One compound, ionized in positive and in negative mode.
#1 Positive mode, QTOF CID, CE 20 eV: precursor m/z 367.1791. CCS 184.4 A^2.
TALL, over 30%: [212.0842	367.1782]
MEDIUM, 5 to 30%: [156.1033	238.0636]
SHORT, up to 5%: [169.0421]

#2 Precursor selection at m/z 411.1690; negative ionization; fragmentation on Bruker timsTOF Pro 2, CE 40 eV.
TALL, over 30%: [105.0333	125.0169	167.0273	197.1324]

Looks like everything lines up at 366.1718 from 367.1791 as [M+H]+; 366.1708 from 411.1690 as [M+HCOO]- neutral.
- Which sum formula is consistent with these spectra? C19H27ClN2O3
- Top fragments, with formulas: from the [M+HCOO]- precursor, 167.0273 C9H8ClO-; 125.0169 C7H6Cl-; 105.0333 C7H5O-
- Elucidated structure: CC1C(c2cccc(Cl)c2)OCCN1C(=O)NCCC1CCCOC1
